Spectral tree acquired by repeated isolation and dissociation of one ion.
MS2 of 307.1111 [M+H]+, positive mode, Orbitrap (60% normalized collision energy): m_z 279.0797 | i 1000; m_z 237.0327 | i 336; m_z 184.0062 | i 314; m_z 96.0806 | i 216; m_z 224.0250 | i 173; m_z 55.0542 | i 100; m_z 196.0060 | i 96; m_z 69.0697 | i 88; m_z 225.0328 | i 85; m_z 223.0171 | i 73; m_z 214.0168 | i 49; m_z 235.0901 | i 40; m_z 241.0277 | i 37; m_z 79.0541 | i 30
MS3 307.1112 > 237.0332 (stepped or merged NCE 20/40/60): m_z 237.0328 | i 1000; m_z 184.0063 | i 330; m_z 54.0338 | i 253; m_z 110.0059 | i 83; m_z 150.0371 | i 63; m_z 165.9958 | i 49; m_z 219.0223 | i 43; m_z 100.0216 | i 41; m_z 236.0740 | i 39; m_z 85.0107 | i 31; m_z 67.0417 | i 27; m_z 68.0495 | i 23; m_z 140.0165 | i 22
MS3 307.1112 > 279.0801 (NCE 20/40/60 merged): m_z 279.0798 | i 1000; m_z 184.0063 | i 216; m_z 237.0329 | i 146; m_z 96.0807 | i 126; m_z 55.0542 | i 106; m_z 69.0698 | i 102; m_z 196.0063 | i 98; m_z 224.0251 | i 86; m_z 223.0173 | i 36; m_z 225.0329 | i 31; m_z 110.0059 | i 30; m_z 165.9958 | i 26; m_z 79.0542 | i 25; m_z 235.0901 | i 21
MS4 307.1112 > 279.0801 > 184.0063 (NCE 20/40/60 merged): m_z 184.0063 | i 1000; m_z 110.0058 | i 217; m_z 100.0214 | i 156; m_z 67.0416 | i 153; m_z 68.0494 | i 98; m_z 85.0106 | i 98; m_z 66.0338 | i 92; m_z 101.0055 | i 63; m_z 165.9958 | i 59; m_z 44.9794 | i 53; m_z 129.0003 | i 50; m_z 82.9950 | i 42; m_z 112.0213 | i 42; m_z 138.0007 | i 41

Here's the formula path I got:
C15H19N2O3S+ -(C5H10)-> C10H9N2O3S+
C15H19N2O3S+ -(C2H4)-> C13H15N2O3S+
Which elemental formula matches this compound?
C15H18N2O3S
Propose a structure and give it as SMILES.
CCOC(=O)c1sc2nc3n(c(=O)c2c1C)CCCCC3
